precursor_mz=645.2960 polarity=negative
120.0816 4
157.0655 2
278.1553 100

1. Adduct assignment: [2M-H]-
2. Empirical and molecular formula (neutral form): C20H21NO3
3. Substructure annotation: carboxylic acid; amide; benzene ring
4. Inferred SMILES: CC(C(=O)O)c1cccc(NC(=O)CC2CCc3ccccc32)c1
5. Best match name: 2-{3-[2-(2,3-dihydro-1H-inden-1-yl)acetamido]phenyl}propanoic acid
6. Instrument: Bruker timsTOF Pro 2
7. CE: 40 eV
8. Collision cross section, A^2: 248.4
